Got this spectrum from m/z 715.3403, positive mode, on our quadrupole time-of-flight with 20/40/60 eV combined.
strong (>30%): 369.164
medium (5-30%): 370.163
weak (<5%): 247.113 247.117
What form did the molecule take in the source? [2M+Na]+
Molecular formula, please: C16H22N6O3
Predicted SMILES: CCc1cc(C(=O)N2CCOC(CNc3nccn(C)c3=O)C2)[nH]n1
